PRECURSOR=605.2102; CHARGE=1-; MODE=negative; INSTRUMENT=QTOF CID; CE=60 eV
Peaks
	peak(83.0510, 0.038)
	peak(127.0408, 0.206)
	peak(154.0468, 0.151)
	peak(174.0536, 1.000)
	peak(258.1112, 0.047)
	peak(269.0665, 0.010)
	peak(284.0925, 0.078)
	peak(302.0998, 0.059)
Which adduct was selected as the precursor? [2M-H]-. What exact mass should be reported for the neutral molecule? 303.1082. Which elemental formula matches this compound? C14H16F3NO3. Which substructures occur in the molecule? carboxylic acid, amide, benzene ring, trifluoromethyl. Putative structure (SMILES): Cc1ccc(C(F)(F)F)cc1NC(=O)CC(C)(C)C(=O)O.
